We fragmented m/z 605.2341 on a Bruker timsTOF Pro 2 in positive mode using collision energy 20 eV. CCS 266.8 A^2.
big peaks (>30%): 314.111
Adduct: [2M+Na]+
Formula: C14H17N3O4
Fragments: 314.111 C14H17N3NaO4+
